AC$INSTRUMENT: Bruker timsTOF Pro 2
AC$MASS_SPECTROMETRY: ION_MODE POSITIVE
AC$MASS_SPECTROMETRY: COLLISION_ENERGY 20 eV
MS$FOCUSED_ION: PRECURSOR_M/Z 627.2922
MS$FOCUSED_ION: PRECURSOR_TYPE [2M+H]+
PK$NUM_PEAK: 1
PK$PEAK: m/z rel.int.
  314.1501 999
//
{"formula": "C17H19N3O3", "fragments": "314.1501 C17H20N3O3+"}
